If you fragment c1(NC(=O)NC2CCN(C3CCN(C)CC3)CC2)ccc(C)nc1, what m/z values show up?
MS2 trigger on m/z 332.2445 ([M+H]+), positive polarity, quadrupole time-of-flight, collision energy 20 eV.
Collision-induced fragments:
98.097: 22
135.056: 96
198.197: 99
224.177: 3
332.244: 100
